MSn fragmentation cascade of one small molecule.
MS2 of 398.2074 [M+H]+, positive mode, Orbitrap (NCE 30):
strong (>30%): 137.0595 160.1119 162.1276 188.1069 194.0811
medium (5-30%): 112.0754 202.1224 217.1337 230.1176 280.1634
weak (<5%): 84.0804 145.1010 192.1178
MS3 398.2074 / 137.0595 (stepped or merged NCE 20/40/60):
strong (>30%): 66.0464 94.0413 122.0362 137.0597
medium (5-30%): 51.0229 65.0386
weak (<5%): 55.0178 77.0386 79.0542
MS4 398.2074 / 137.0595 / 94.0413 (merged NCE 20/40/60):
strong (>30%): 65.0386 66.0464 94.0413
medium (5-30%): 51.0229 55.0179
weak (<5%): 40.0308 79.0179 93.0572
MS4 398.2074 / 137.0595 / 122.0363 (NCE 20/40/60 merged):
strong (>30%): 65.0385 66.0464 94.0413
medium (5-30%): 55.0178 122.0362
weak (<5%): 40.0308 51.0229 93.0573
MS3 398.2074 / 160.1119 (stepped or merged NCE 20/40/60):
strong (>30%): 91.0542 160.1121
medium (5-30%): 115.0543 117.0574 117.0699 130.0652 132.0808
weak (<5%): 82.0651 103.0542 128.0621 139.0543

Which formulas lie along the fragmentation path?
C22H28N3O4+, minus C14H19N3O2 gives C8H9O2+, minus C2H3O gives C6H6O+
C22H28N3O4+, minus C14H19N3O2 gives C8H9O2+, minus CH3 gives C7H6O2+
C22H28N3O4+, minus C11H14N2O4 gives C11H14N+
Formula: C22H27N3O4
Name: 2-benzyl-N-{[4-(carbamoylmethoxy)-3-methoxyphenyl]methyl}pyrrolidine-1-carboxamide
Smiles: C1CCN(C(=O)NCc2ccc(OCC(N)=O)c(OC)c2)C1Cc1ccccc1
